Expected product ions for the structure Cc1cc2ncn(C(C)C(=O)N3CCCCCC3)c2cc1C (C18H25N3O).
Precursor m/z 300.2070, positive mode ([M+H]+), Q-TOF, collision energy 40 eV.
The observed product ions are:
strong (>30%): 126.128 98.097
medium (5-30%): 154.123 147.092
weak (<5%): 300.208 173.108
